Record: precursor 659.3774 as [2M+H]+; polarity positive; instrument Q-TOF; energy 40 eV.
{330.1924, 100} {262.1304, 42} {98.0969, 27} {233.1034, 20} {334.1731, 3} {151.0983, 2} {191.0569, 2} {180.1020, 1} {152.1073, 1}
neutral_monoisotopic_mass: 329.1852
What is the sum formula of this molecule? C17H23N5O2
Main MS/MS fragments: 330.1924 C17H24N5O2+; 262.1304 C12H16N5O2+; 98.0969 C6H12N+
Substructures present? amide, lactam, nitrile, pyrazole
Molecular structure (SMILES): CC(C)n1cc(C#N)c(NC(=O)C2CC(=O)N(C3CCCC3)C2)n1
